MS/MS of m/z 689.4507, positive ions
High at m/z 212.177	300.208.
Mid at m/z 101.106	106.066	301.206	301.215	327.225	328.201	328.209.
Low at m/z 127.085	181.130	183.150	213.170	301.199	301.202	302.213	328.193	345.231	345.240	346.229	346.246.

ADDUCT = [2M+H]+
FORMULA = C19H28N4O2
FRAGMENTS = 328.201 C19H26N3O2+; 300.208 C18H26N3O+; 212.177 C11H22N3O+; 106.066 C7H8N+; 101.106 C5H13N2+
RDBE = 8
GROUPS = amide; primary amine; tertiary amine; benzene ring; piperidine; piperazine
NAME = 2-amino-1-[3-(4-methylpiperazine-1-carbonyl)piperidin-1-yl]-2-phenylethan-1-one
SMILES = C(N)(C(=O)N1CCCC(C(=O)N2CCN(C)CC2)C1)c1ccccc1
INSTRUMENT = Bruker timsTOF Pro 2
COLLISION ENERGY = 60 eV
CCS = 267.8
